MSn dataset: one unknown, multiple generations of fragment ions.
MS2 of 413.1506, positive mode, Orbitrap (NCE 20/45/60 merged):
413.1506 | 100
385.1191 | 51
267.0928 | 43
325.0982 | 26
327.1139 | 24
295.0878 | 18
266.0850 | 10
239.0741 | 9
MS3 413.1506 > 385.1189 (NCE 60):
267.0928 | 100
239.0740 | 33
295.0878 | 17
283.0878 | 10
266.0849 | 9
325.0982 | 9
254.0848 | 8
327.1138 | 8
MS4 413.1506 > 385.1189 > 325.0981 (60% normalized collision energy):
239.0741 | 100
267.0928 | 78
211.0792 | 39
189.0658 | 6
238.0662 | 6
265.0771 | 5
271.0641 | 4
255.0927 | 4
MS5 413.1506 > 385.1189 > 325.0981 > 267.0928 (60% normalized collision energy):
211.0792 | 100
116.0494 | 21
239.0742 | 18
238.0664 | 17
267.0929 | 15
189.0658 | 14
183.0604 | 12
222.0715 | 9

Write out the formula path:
C22H22FN2O5+ -(C2H4)-> C20H18FN2O5+ -(C2H4O2)-> C18H14FN2O3+ -(C2H2O2)-> C16H12FN2O+
{"adduct": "[M+H]+", "formula": "C22H21FN2O5", "name": "ETHYL 2-{[2-(4-FLUOROPHENYL)-6-(2-METHOXYACETAMIDO)QUINOLIN-4-YL]OXY}ACETATE", "smiles": "CCOC(=O)COc1cc(-c2ccc(F)cc2)nc2ccc(NC(=O)COC)cc12"}
